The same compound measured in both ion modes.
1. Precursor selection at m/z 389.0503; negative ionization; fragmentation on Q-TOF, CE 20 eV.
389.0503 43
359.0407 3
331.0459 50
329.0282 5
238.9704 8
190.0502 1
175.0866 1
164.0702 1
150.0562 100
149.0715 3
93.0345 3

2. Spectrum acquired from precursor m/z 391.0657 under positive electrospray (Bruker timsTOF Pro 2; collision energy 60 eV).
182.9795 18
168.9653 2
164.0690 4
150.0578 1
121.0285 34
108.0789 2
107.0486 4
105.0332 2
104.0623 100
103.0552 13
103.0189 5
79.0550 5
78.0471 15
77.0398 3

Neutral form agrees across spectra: 390.0576 from 389.0503 as [M-H]-, 390.0584 from 391.0657 as [M+H]+.
Q: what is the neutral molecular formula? C18H19BrN2O3
Give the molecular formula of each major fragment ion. from the [M-H]- precursor, 359.0407 C17H16BrN2O2-; 331.0459 C16H16BrN2O-; 329.0282 C16H14BrN2O-; 238.9704 C10H8BrO2-; 150.0562 C8H8NO2-
What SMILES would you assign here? CNC(=O)c1ccc(OCC(=O)NC(C)c2ccc(Br)cc2)cc1
